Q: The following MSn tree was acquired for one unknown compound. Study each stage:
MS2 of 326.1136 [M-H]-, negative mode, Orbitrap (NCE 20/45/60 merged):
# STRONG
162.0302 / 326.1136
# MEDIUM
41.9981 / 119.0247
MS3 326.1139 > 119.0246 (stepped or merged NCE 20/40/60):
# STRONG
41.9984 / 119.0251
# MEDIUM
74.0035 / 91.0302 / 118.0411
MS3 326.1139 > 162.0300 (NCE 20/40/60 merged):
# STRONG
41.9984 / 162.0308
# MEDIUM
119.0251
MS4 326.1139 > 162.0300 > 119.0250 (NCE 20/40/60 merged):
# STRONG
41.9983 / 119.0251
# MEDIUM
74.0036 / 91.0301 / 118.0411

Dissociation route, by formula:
C17H16N3O4- -(C10H12O2)-> C7H4N3O2- -(CHNO)-> C6H3N2O-
{"formula": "C17H17N3O4", "smiles": "COc1ccc(CCn2c(=O)[nH]c3cccnc3c2=O)cc1OC"}
